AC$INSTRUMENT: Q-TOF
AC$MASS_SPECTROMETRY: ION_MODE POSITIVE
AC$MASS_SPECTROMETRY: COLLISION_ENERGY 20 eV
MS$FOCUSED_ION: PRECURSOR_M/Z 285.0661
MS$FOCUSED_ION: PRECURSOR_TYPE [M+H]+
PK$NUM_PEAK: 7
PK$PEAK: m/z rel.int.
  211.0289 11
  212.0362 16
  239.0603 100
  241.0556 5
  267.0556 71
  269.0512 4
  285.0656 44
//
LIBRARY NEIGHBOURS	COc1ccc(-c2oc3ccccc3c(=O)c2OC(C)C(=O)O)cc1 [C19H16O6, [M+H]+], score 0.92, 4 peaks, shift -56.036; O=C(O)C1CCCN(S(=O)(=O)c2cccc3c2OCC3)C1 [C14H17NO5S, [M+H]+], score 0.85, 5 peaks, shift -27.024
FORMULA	C10H12N4O4S
FRAGMENTS	267.0556 C10H11N4O3S+; 239.0603 C9H11N4O2S+; 211.0289 C7H7N4O2S+
SMILES	CC(Sc1nc2c([nH]1)c(=O)n(C)c(=O)n2C)C(=O)O
